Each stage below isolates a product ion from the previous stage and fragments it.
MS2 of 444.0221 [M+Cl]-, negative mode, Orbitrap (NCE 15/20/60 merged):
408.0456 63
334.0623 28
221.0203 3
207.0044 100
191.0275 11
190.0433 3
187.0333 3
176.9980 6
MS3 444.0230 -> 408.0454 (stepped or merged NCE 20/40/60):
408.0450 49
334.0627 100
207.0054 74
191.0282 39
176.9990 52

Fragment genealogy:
C18H14ClF3N3OS2- -(ClH)-> C18H13F3N3OS2-
Question: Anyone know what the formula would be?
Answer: C18H14F3N3OS2
Question: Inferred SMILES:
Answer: O=C(CSc1ncnc2sc3c(c12)CCC3)Nc1cccc(C(F)(F)F)c1
